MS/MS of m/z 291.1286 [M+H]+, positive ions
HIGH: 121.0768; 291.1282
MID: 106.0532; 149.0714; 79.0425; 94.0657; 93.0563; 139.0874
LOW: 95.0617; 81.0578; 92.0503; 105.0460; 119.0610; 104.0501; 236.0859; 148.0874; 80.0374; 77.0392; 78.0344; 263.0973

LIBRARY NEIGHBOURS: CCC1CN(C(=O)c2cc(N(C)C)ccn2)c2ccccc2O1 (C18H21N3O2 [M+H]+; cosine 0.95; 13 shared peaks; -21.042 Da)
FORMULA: C14H18N4OS
SMILES: CCN(C(=O)c1cc(N(C)C)ccn1)c1nc(C)cs1
INSTRUMENT: Bruker timsTOF Pro 2
COLLISION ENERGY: 20/40/60 eV combined
